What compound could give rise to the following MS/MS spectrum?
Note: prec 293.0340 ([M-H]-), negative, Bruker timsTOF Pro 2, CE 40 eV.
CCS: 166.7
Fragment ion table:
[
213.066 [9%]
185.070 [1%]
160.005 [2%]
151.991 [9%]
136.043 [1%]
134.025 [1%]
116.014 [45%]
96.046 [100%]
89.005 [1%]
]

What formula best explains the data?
C13H11ClN2O4
Deduced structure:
Cc1nc(C)c(C(=O)Nc2ccc(C(=O)O)c(Cl)c2)o1
Title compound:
2-chloro-4-(2,4-dimethyl-1,3-oxazole-5-amido)benzoic acid
